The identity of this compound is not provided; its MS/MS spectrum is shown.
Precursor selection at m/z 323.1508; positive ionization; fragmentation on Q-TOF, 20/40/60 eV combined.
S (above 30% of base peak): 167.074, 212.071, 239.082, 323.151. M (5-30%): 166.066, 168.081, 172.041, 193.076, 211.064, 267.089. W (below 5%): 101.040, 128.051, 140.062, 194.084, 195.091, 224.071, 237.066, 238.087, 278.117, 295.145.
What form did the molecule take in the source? [M+H]+
What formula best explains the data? C18H18N4O2
Which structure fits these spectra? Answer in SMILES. c1c(C(=O)O)ccc2nc(C=Cc3cn(C(C)(C)C)nn3)ccc12
What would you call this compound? 2-[2-(1-tert-butyl-1H-1,2,3-triazol-4-yl)ethenyl]quinoline-6-carboxylic acid
